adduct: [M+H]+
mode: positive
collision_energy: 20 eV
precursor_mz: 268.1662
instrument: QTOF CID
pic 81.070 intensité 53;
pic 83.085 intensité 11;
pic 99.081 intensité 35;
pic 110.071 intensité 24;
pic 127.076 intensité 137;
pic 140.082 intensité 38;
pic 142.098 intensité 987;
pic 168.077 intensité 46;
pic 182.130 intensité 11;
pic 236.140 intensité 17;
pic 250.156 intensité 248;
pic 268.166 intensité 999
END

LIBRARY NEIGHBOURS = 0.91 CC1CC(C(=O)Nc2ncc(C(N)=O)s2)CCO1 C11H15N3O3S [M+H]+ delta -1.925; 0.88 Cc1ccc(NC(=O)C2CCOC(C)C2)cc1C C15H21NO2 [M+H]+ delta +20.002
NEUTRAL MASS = 267.1583
CANDIDATE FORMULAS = C13H21N3O3 (+2.4 ppm), C11H26NO4P (-3.8 ppm), C7H22N7O2P (+6.2 ppm), C13H21F4N (-7.8 ppm); 10 CHNOPSFCl formulas within 10 ppm
FORMULA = C13H21N3O3
PRECURSOR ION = C13H22N3O3+
FRAGMENTS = 250.156 C13H20N3O2+, 168.077 C7H10N3O2+, 142.098 C6H12N3O+, 140.082 C6H10N3O+, 127.076 C7H11O2+, 99.081 C6H11O+, 81.070 C6H9+
GROUPS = amide, methoxy, pyrazole
SMILES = C1(C(=O)Nc2cnn(CCOC)c2)CCOC(C)C1
